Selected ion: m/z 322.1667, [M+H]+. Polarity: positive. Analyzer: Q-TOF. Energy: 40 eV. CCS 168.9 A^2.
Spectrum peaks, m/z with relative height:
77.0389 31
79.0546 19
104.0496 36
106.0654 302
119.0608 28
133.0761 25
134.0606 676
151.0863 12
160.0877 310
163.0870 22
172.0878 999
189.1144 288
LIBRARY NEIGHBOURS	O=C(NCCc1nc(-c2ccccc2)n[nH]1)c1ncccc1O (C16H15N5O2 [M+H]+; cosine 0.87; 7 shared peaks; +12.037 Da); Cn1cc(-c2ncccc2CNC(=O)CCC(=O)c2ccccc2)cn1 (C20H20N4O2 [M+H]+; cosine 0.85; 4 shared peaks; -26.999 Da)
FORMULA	C18H19N5O
FRAGMENTS	189.1144 C10H13N4+; 172.0878 C10H10N3+; 160.0877 C9H10N3+; 134.0606 C8H8NO+; 106.0654 C7H8N+
GROUPS	amide, benzene ring, pyridine
SMILES	Cc1ccc(CC(=O)NCCc2nc(-c3ccccc3)n[nH]2)cn1
